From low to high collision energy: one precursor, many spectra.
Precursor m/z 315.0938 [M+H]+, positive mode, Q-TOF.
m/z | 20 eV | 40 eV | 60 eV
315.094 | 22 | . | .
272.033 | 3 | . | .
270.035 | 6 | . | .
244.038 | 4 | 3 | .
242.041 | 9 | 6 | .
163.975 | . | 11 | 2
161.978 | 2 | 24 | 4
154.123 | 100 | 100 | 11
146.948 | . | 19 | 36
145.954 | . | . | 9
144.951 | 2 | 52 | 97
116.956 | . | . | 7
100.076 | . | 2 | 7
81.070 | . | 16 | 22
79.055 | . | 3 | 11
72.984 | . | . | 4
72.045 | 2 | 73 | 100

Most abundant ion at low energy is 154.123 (C9H16NO+); at high energy it is 72.045 (C3H6NO+).
Fragments	161.978 C5H5ClNOS+, 154.123 C9H16NO+, 144.951 C5H2ClOS+, 81.070 C6H9+, 79.055 C6H7+, 72.045 C3H6NO+
Formula	C14H19ClN2O2S
Smiles	CN(C)C(=O)C1CCCC(NC(=O)c2sccc2Cl)C1
